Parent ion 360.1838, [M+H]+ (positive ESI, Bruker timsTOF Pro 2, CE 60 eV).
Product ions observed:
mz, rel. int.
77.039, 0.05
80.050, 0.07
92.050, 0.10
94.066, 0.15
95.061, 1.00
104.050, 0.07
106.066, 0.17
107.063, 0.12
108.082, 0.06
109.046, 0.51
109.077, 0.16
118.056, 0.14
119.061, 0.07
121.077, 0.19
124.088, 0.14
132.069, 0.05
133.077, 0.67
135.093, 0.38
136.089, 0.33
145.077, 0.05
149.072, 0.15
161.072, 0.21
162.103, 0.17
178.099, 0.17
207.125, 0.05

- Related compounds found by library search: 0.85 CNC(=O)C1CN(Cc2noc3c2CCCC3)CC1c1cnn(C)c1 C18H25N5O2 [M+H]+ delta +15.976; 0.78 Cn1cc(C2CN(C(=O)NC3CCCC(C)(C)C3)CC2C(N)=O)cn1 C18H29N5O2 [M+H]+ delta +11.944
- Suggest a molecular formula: C18H22FN5O2
- Tentative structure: Cn1cc(C2CN(CC(=O)NCc3ccccc3F)CC2C(N)=O)cn1
